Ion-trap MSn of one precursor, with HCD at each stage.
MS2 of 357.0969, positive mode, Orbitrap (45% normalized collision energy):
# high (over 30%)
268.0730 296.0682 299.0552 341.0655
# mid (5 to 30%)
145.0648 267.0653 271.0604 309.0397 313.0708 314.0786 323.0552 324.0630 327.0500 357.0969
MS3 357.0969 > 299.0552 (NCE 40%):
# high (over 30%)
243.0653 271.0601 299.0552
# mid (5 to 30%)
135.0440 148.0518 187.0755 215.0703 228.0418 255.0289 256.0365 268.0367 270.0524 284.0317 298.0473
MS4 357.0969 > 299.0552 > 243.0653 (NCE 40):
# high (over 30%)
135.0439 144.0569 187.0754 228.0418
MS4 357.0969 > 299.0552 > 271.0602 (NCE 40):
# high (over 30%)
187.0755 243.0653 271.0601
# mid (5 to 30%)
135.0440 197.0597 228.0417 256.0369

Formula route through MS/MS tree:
C19H17O7+ -(C3H6O)-> C16H11O6+ -(C2O2)-> C14H11O4+
C19H17O7+ -(C3H6O)-> C16H11O6+ -(CO)-> C15H11O5+
What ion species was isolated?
[M+H]+
Suggest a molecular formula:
C19H16O7
SMILES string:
COc1ccc(-c2oc3cc4c(c(OC)c3c(=O)c2OC)OCO4)cc1
